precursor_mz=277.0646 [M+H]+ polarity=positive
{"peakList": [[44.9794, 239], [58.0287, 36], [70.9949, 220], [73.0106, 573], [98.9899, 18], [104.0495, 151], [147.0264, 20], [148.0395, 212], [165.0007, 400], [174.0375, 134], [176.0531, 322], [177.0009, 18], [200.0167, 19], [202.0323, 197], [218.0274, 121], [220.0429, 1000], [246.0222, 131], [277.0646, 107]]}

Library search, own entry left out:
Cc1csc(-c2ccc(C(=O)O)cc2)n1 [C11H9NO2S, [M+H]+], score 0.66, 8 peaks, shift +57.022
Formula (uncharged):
C13H12N2O3S
Assigned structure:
CNC(=O)c1sc(-c2cccc(C(=O)O)c2)nc1C
Instrument:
Orbitrap ID-X
CE:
45% (normalized)
